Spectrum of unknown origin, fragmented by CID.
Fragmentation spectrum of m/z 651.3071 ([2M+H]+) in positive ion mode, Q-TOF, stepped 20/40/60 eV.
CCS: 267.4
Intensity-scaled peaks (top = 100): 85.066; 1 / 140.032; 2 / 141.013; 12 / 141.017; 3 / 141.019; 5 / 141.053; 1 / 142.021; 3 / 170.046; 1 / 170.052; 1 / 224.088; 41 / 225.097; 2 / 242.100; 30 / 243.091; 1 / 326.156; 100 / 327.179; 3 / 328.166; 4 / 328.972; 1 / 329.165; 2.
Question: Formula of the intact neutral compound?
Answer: C17H21F2NO3
Question: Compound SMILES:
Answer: O=C(c1cccc(F)c1F)N1CCC(OC2CCOCC2)CC1
Question: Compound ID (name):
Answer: 1-(2,3-difluorobenzoyl)-4-(oxan-4-yloxy)piperidine
